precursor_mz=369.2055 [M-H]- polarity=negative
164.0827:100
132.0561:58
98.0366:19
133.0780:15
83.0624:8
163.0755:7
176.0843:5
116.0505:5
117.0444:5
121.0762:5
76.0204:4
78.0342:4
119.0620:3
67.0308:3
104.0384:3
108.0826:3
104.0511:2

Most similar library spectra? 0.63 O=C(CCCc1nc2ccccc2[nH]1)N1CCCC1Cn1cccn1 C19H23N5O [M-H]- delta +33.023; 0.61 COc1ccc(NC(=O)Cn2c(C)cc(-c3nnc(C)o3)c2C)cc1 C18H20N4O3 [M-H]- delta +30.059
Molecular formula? C19H26N6O2
Formula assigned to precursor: C19H25N6O2-
Q: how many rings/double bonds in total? 10
Report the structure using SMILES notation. CNc1ncccc1C(=O)N1CCC(C2CC2)C1c1n[nH]c(=O)n1C(C)C
Instrument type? Bruker timsTOF Pro 2
Energy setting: 60 eV
Collision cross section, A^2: 193.0
